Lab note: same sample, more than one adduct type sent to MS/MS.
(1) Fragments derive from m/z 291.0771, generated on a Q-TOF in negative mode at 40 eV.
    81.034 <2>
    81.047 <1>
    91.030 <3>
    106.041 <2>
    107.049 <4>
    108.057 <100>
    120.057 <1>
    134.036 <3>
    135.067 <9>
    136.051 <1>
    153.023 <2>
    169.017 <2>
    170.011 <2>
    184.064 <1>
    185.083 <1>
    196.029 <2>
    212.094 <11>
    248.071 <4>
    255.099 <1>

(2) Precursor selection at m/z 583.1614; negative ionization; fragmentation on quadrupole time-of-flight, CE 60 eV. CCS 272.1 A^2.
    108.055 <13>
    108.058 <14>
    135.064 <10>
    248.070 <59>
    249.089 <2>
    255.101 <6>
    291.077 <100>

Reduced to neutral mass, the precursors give 292.0844 from 291.0771 as [M-H]-, 292.0843 from 583.1614 as [2M-H]-.
Which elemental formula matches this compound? C12H13ClN6O. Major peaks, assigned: from the [2M-H]- precursor, 291.077 C12H12ClN6O-, 248.070 C11H11ClN5-, 108.055 C5H6N3-. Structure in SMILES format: NC(=O)c1cnc(N2CCC(c3nnc[nH]3)C2)c(Cl)c1.
